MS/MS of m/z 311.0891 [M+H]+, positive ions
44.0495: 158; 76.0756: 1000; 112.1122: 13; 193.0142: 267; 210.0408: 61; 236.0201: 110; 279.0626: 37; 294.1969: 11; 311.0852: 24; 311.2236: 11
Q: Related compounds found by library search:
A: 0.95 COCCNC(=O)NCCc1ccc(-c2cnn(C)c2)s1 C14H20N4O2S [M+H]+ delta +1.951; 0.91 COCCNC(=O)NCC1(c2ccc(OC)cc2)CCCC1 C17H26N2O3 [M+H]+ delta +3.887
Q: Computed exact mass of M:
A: 310.0810
Q: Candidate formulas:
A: C7H15F4N4O3P (+0.1 ppm), C12H19ClO7 (-0.3 ppm), C14H18N2O2S2 (+2.8 ppm); 33 CHNOPSFCl formulas within 5 ppm
Q: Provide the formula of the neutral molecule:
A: C14H18N2O2S2
Q: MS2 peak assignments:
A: 193.0142 C10H9S2+; 76.0756 C3H10NO+; 44.0495 C2H6N+
Q: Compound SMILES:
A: c1cc(CCNC(=O)NCCOC)sc1-c1cccs1
Q: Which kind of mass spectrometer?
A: Orbitrap ID-X
Q: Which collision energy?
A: 20% (normalized)
